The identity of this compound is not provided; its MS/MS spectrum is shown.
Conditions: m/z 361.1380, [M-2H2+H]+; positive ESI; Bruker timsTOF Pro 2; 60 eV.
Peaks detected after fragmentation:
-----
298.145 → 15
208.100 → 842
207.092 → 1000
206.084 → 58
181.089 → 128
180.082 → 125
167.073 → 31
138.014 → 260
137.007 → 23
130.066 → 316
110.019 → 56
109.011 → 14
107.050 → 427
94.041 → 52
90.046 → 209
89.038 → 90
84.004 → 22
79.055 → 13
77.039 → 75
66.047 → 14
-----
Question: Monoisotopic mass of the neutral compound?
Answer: 364.1609
Question: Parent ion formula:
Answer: C22H21N2OS+
Question: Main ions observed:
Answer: 208.100 C14H12N2+; 207.092 C14H11N2+; 181.089 C13H11N+; 180.082 C13H10N+; 138.014 C7H6OS+; 130.066 C9H8N+; 90.046 C7H6+; 89.038 C7H5+
Question: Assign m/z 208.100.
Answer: C14H12N2+
Question: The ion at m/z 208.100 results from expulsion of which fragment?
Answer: C8H9OS
Question: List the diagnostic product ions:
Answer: 130.066 = indolylmethyl (quinolinium), 77.039 = phenyl
Question: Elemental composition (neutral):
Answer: C22H24N2OS
Question: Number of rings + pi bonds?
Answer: 12
Question: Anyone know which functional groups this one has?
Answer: tertiary amine, benzene ring, indole
Question: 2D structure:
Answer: Cc1[nH]c2ccccc2c1C1=CCN(Cc2ccc(S(C)=O)cc2)CC1
